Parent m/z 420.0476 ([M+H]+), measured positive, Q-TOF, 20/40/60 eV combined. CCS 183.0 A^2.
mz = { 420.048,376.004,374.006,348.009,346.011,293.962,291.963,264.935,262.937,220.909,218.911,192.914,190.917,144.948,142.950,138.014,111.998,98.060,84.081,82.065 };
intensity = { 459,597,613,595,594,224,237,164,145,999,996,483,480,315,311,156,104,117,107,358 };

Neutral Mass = 419.0402
Formula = C16H22BrNO5S
Diagnostic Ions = 84.081 = tetrahydropyridinium (piperidine type)
Smiles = CCOC(=O)C1CCN(S(=O)(=O)c2cc(Br)ccc2OCC)CC1
Name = ethyl 1-(5-bromo-2-ethoxybenzenesulfonyl)piperidine-4-carboxylate
